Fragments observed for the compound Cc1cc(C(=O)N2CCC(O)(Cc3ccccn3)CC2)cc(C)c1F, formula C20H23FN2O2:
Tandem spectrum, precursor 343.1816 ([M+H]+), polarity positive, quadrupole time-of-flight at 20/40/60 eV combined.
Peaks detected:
151.0563:100 325.1714:96 158.0970:62 123.0610:40 146.0972:28 343.1819:16 103.0550:12 175.1236:8 130.0658:7 77.0395:6 143.0736:6 117.0580:6
CCS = 182.2
